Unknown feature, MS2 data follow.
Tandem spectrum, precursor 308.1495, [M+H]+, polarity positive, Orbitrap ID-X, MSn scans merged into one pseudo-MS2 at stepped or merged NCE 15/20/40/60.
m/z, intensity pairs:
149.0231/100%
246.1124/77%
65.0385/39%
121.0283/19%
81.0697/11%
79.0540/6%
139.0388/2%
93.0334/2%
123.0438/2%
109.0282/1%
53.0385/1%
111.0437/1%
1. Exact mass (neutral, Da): 307.1420
2. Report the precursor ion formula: C16H22NO5+
3. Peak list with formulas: 246.1124 C14H16NO3+; 149.0231 C8H5O3+; 65.0385 C5H5+
4. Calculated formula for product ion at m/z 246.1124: C14H16NO3+
5. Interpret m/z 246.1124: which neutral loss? C2H6O2
6. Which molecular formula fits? C16H21NO5
7. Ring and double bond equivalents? 7
8. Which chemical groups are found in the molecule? amide, alcohol, benzene ring
9. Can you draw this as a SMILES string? O=C(NCC1(OCCO)CCCC1)c1ccc2c(c1)OCO2
